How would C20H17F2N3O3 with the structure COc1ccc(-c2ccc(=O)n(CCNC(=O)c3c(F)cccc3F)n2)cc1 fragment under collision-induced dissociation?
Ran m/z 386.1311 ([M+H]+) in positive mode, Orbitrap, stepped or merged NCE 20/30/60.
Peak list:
141.0143 = 68
184.0567 = 100
186.0785 = 3
201.1021 = 2
203.0813 = 15
214.0735 = 3
229.0971 = 38
386.1306 = 22
